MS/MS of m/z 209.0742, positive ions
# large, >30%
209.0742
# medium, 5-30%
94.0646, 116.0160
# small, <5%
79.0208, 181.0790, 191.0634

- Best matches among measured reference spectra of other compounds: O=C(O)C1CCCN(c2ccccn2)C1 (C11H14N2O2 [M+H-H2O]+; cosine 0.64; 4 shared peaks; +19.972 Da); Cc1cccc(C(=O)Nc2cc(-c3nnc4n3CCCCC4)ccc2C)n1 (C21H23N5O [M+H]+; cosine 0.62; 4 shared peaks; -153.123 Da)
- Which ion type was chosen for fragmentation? [M+H-H2O]+
- Mass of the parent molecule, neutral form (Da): 226.0776
- Possible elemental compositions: C10H14N2O2S (-0.5 ppm), C8H16FO4P (+2.1 ppm), C5H15ClN6S (+3.3 ppm), C18H10 (-3.4 ppm); 8 CHNOPSFCl formulas within 5 ppm
- Predicted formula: C10H14N2O2S
- Losses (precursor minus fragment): H2O (water) to 191.0634
- SMILES: c1sc(N2CCCC(C(=O)O)C2)nc1C
- MS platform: Orbitrap ID-X
- CE: NCE 20%
